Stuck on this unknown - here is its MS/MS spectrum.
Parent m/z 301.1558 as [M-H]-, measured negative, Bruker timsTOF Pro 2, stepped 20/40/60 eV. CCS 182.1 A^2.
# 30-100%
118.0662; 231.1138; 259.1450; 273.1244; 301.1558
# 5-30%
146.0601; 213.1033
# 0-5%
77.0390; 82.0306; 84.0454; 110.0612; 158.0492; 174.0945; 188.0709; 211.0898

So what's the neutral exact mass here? 302.1630. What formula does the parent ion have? C17H21N2O3-. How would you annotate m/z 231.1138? C13H15N2O2-. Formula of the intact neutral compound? C17H22N2O3. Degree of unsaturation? 8. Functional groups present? amide, alcohol, benzene ring, pyrrolidine. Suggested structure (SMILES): CC(=O)N1CC(O)CC1C(=O)NC1(c2ccccc2)CCC1.
